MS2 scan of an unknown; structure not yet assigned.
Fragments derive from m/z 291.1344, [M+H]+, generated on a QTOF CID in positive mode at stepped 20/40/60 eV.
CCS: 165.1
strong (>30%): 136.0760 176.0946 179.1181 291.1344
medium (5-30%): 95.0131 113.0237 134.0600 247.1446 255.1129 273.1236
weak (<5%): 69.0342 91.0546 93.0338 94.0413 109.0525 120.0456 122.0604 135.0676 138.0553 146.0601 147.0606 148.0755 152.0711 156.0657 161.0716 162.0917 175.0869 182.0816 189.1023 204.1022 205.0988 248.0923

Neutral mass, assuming [M+H]+: 291.1344 - 1.0073 = 290.1271 Da.
Note: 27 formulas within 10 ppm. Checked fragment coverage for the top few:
C15H18N2O4 +1.6 ppm, 93%
C13H20F2N2OS +2.4 ppm, 76%
C9H19N6O3P +5.2 ppm, 94%
C8H15FN8O3 +6.9 ppm, 83%
Tie-break: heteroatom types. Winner C15H18N2O4 (+1.6 ppm, RDBE 8); runner-up C9H19N6O3P needs more element kinds.
Peak-by-peak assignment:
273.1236 C15H17N2O3+, loss of water (H2O)
247.1446 C14H19N2O2+, loss of carbon dioxide (CO2)
179.1181 C10H15N2O+, loss of C5H4O3
176.0946 C10H12N2O+, loss of C5H7O3
136.0760 C8H10NO+, loss of C7H9NO3
113.0237 C5H5O3+, loss of C10H14N2O
95.0131 C5H3O2+, loss of C10H16N2O2
Which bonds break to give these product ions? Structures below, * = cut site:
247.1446 *C1(C(=O)N2CCN(c3cccc(O)c3)CC2)CC1
179.1181 *N1CCN(c2cccc(O)c2)CC1
176.0946 *N1CCN(c2cccc(O)c2)CC1
113.0237 *C(=O)C1(C(=O)O)CC1
This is 1-[4-(3-hydroxyphenyl)piperazine-1-carbonyl]cyclopropane-1-carboxylic acid (C15H18N2O4): C1(C(=O)O)(C(=O)N2CCN(c3cccc(O)c3)CC2)CC1
